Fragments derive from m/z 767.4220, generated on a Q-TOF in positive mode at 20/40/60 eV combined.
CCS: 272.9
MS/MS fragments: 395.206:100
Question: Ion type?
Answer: [2M+Na]+
Question: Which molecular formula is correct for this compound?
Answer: C20H28N4O3
Question: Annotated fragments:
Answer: 395.206 C20H28N4NaO3+
